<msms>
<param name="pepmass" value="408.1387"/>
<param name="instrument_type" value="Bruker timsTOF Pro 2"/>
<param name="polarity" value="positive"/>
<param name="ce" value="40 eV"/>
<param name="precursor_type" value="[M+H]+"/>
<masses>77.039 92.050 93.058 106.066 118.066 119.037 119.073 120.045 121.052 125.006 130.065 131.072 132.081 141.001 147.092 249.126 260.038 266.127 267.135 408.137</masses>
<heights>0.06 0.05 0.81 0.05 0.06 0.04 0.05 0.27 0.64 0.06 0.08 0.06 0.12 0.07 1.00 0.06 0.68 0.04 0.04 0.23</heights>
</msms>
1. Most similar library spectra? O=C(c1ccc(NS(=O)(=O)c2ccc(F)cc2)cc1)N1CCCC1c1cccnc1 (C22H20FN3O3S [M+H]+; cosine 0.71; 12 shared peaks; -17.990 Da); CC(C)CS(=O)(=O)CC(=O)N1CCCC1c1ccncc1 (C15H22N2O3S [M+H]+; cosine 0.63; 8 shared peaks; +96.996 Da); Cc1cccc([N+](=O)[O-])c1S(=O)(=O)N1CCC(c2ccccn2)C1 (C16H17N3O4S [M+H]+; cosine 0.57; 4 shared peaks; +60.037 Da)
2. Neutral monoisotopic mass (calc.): 407.1304
3. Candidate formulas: C14H29Cl2FN3O3P (+1.6 ppm), C22H21N3O3S (+2.6 ppm), C12H19F6N7S (-3.1 ppm), C18H25F3NO2PS (+4.5 ppm), C18H27ClFNO4S (-4.7 ppm); 157 CHNOPSFCl formulas within 10 ppm
4. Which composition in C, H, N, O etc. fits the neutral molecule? C22H21N3O3S
5. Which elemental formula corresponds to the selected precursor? C22H22N3O3S+
6. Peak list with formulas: 260.038 C13H10NO3S+; 147.092 C9H11N2+; 121.052 C7H7NO+; 120.045 C7H6NO+; 93.058 C6H7N+
7. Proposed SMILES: c1ccc(C2CCCN2C(=O)c2cccc(NS(=O)(=O)c3ccccc3)c2)cn1
